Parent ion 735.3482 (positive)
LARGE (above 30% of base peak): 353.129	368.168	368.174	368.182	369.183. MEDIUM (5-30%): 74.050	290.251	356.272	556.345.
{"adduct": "[2M+H]+", "formula": "C21H22FN3O2", "smiles": "c1(C2(C(=O)NCc3nc4cc(C)ccc4[nH]3)CCOCC2)cccc(F)c1", "name": "4-(3-fluorophenyl)-N-[(5-methyl-1H-1,3-benzodiazol-2-yl)methyl]oxane-4-carboxamide", "instrument": "Bruker timsTOF Pro 2", "collision_energy": "20 eV", "ccs": "264.5"}
